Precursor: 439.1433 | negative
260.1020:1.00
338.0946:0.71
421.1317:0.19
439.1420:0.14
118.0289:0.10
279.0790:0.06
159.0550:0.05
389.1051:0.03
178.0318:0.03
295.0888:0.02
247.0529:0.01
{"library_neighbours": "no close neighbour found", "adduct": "[M-H]-", "neutral_mass": "440.1518", "formula": "C22H24N4O4S", "smiles": "COCCNC(=O)c1c(NC(=O)c2cc(-c3ccccc3O)n[nH]2)sc2c1CCCC2", "instrument": "Orbitrap ID-X", "collision_energy": "NCE 30"}
